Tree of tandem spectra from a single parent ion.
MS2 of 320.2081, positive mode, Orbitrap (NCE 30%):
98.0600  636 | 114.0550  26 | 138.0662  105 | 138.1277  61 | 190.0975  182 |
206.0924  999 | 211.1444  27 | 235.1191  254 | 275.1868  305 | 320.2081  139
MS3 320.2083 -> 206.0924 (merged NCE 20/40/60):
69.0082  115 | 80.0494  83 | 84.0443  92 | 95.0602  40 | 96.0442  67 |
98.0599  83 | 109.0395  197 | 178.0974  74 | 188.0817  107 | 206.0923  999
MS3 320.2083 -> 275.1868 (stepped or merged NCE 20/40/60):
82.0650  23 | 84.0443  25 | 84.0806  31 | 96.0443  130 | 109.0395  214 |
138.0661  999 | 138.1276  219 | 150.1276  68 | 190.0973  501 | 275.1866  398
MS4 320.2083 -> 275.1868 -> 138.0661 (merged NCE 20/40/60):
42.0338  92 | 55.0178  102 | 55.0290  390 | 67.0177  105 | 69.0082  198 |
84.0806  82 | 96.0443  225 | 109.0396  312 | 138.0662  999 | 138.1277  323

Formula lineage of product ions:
C16H26N5O2+ -(C6H14N2)-> C10H12N3O2+
C16H26N5O2+ -(CH3NO)-> C15H23N4O+ -(C9H15N)-> C6H8N3O+
adduct	[M+H]+
formula	C16H25N5O2
smiles	Cc1cc(=O)nc(N2CCC(C(N)=O)(N3CCCCC3)CC2)[nH]1
